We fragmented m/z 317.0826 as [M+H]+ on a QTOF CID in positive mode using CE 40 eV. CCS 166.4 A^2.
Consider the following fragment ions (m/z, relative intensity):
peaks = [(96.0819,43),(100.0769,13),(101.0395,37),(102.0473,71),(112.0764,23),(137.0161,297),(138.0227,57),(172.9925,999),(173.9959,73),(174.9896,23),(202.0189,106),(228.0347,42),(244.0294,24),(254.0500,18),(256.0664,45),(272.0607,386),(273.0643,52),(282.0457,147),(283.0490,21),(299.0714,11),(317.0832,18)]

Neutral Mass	316.0745
Precursor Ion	C14H19Cl2N2O2+
Fragments	272.0607 C13H16Cl2NO+, 172.9925 C8H7Cl2+, 137.0161 C8H6Cl+
Neutral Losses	CH3NO (formamide (or NH3 + CO)) to 272.0607
Formula	C14H18Cl2N2O2
Rdbe	6
Groups	amide; alcohol; tertiary amine; benzene ring; piperidine; aryl chloride
Name	1-[2-(2,3-dichlorophenyl)ethyl]-3-hydroxypiperidine-3-carboxamide
Smiles	Clc1c(Cl)cccc1CCN1CCCC(O)(C(N)=O)C1
